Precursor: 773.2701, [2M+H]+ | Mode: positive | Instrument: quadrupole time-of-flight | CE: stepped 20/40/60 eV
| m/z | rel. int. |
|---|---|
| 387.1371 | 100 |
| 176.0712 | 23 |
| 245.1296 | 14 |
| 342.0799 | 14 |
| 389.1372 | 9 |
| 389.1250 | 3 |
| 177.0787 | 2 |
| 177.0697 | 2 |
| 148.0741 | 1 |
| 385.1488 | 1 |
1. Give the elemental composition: C20H22N2O4S
2. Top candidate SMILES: CN(C)C(=O)c1cccc(C(=O)NC2CC(S(=O)(=O)c3ccccc3)C2)c1
